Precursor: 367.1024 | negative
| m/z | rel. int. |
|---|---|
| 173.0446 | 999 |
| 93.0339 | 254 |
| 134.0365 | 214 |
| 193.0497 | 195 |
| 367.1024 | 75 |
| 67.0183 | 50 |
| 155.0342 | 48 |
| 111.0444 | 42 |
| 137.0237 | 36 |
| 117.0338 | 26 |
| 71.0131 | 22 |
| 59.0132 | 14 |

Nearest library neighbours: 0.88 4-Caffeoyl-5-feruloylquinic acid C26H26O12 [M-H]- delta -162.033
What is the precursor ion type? [M-H]-
Give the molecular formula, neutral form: C17H20O9
Determine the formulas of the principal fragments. 173.0446 C7H9O5-, 134.0365 C8H6O2-, 93.0339 C6H5O-
Biosynthetic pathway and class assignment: Shikimates and Phenylpropanoids / Phenylpropanoids (C6-C3)
Exam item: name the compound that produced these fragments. 4-Feruloylquinic acid
What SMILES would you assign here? O=C(C=Cc1ccc(O)c(OC)c1)OC1C(O)CC(O)(C(=O)O)CC1O
Taxa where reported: Coffea canephora, Coffea arabica
Instrument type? Orbitrap ID-X
Collision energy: NCE 20/30/60 merged
